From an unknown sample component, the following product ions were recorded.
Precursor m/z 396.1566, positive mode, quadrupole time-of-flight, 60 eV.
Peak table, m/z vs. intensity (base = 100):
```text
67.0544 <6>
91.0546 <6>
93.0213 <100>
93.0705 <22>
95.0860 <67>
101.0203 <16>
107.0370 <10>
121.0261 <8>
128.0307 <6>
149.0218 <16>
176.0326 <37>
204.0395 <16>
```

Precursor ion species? [M+H]+
Molecular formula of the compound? C16H24F3N3O3S
Compound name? N-{4-[(dimethylamino)methyl]cyclohexyl}-6-(2,2,2-trifluoroethoxy)pyridine-3-sulfonamide
Propose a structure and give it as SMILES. CN(C)CC1CCC(NS(=O)(=O)c2ccc(OCC(F)(F)F)nc2)CC1
